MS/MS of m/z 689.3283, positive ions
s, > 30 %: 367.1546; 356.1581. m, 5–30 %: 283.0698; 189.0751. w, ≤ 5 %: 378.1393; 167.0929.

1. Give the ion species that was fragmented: [2M+Na]+
2. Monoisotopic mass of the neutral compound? 333.1689
3. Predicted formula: C17H23N3O4
4. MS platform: Bruker timsTOF Pro 2
5. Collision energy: stepped 20/40/60 eV
6. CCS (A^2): 263.3
